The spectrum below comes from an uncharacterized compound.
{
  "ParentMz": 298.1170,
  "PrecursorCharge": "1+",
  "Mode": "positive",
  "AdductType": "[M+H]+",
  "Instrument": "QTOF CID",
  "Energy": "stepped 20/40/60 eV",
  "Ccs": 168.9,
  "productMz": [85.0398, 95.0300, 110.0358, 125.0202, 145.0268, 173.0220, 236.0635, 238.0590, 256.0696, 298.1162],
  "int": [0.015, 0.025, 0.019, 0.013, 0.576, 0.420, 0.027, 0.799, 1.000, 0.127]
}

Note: [M+H]+ assumed; M = 298.1170 - 1.0073 = 297.1097 Da.
Formula: C14H14F3N3O, +2.8 ppm, RDBE 8 (one of 33 candidates at 10 ppm).
Identify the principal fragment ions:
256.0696 C11H9F3N3O+, loss of propene (C3H6)
238.0590 C11H7F3N3+, loss of C3H8O
173.0220 C8H4F3O+, loss of C6H11N3
145.0268 C7H4F3+, loss of C7H11N3O
Structural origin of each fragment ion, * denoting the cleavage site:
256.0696 *n1nccc1NC(=O)c1cccc(C(F)(F)F)c1
173.0220 *C(=O)c1cccc(C(F)(F)F)c1
145.0268 *c1cccc(C(F)(F)F)c1
The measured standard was N-[1-(propan-2-yl)-1H-pyrazol-5-yl]-3-(trifluoromethyl)benzamide (C14H14F3N3O), SMILES CC(C)n1nccc1NC(=O)c1cccc(C(F)(F)F)c1.
